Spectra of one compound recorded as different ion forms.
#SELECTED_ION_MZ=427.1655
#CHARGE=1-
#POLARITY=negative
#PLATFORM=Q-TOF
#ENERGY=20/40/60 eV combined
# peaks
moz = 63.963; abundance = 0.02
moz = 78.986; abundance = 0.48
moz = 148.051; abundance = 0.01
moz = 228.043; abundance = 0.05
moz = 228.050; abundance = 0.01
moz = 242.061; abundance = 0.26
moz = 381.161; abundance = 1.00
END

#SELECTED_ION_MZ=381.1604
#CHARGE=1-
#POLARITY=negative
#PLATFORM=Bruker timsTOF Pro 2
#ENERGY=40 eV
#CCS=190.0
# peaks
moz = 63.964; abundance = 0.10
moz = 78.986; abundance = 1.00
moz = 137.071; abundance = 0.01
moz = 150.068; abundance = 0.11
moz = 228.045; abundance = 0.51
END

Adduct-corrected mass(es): 382.1673 from 427.1655 as [M+HCOO]-, 382.1677 from 381.1604 as [M-H]-.
Molecular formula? C17H26N4O4S. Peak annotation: from the [M-H]- precursor, 228.045 C8H10N3O3S-, 150.068 C7H8N3O-, 78.986 CH3O2S-, 63.964 O2S-. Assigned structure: CC1CCCCC1NC(=O)Cn1cnc2c(c1=O)CCN(S(C)(=O)=O)C2.
